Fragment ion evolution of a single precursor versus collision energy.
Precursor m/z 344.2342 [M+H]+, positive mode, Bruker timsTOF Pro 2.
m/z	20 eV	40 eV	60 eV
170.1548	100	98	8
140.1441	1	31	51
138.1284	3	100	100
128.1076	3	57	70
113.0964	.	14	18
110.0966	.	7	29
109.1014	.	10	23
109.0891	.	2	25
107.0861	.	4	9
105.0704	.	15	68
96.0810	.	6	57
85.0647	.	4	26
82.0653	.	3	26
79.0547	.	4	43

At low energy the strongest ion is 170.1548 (C10H20NO+), but at high energy 138.1284 (C9H16N+) outgrows it.
What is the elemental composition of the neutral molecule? C20H29N3O2. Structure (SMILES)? COCC1(CCC)CCCN1Cc1nc(Cc2ccccc2C)no1.
